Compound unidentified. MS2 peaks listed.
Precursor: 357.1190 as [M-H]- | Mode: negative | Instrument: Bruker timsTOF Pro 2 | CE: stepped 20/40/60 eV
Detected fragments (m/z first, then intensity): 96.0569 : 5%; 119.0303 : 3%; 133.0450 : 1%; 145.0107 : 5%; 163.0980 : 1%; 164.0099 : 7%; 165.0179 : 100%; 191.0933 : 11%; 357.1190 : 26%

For [M-H]- the neutral molecule weighs 357.1190 + 1.0073 = 358.1263.
Accurate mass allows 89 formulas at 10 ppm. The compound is C18H19FN4OS (-0.2 ppm, 11 rings plus double bonds).
Fragment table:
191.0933 C9H11N4O-, loss of C9H7FS
165.0179 C9H6FS-, loss of C9H12N4O
164.0099 C9H5FS-, loss of C9H13N4O
145.0107 C9H5S-, loss of C9H13FN4O
96.0569 C4H6N3-, loss of C14H12FNOS
Substructures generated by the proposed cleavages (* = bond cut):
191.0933 *C(=O)NC1CCCn2nc(CC)nc21
165.0179 *c1sc2cccc(F)c2c1C
164.0099 *c1sc2cccc(F)c2c1C
145.0107 *c1sc2cccc(*)c2c1C
These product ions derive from CCc1nc2n(n1)CCCC2NC(=O)c1sc2cccc(F)c2c1C, molecular formula C18H19FN4OS.
